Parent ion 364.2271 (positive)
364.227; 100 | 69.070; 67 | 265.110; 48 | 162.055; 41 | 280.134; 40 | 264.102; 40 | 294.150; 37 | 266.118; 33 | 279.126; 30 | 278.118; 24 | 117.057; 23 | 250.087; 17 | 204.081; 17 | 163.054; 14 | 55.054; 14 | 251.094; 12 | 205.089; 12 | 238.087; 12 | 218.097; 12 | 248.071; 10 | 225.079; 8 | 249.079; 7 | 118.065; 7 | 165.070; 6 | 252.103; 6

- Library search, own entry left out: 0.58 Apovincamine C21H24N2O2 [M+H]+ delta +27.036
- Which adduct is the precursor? [M+H]+
- Mass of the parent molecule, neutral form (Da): 363.2198
- Molecular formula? C24H29NO2
- Best-matching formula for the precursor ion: C24H30NO2+
- Assign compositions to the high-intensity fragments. 265.110 C17H15NO2+; 162.055 C9H8NO2+; 69.070 C5H9+
- What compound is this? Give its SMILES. Cc1cc2c(cc1C1(c3ccc(C(=O)O)cn3)CC1)C(C)(C)CCC2(C)C
- Instrument: Orbitrap ID-X, MSn scans merged into one pseudo-MS2
- Collision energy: stepped or merged NCE 20/40/60
